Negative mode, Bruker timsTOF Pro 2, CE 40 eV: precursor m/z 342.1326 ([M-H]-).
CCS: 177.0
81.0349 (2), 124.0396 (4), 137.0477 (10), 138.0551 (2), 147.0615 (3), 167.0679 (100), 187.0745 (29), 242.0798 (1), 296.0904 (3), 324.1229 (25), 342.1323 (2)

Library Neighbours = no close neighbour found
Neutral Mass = 343.1395
Formula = C17H20F3NO3
Rdbe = 7
Smiles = CC(C)(CNC(=O)C1CCC1C(=O)O)c1ccc(C(F)(F)F)cc1
